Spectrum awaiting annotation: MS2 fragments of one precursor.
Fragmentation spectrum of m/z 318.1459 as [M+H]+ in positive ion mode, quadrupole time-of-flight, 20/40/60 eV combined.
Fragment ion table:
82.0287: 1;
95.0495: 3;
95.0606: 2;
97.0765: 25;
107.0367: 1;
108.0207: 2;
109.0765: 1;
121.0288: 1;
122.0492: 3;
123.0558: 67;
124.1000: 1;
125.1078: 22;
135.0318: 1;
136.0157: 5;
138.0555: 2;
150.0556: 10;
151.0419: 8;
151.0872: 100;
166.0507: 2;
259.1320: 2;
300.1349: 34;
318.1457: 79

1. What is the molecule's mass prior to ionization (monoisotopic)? 317.1376
2. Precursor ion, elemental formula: C16H20N3O4+
3. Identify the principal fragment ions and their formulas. 300.1349 C16H18N3O3+, 151.0872 C8H11N2O+, 123.0558 C6H7N2O+
4. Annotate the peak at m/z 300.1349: C16H18N3O3+
5. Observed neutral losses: H2O (water) to 300.1349
6. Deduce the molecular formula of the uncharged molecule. C16H19N3O4
7. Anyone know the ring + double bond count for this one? 9
8. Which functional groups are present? carboxylic acid; amide; methoxy; benzene ring; pyrazole
9. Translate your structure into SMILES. CCn1nc(C)c(C(=O)Nc2ccc(C(=O)O)c(OC)c2)c1C
